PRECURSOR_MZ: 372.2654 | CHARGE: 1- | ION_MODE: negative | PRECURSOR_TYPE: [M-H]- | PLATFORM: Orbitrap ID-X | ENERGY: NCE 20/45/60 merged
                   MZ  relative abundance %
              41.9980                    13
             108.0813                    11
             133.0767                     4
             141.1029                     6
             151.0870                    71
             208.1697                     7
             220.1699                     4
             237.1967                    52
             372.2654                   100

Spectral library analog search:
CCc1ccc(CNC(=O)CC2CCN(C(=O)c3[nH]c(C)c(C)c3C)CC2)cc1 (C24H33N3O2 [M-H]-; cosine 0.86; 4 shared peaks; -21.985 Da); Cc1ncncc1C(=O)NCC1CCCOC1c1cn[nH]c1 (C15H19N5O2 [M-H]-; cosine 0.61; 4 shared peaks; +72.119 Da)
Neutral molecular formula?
C22H35N3O2
Marker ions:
41.9980 = cyanate
Structure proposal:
Cc1[nH]c(C(=O)N2CCC(CC(=O)NC3CCCCCC3)CC2)c(C)c1C
